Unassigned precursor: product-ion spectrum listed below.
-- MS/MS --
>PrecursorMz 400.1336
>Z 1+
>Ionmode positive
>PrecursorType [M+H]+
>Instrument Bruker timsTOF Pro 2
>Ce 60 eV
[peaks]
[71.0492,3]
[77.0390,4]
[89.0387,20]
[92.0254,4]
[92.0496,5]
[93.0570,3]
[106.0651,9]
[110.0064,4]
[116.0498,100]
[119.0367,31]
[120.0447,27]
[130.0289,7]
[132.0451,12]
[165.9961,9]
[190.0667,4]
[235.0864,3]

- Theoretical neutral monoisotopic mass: 399.1253
- Give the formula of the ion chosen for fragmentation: C20H22N3O4S+
- Lost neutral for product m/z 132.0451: C12H16N2O3S
- Can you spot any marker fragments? 77.0390 = phenyl
- MolecularFormula: C20H21N3O4S
- Note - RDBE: 12
- SMILES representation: N#Cc1ccc(CS(=O)(=O)Nc2ccccc2C(=O)NCC2CCCO2)cc1
- What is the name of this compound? 2-[(4-cyanophenyl)methanesulfonamido]-N-[(oxolan-2-yl)methyl]benzamide
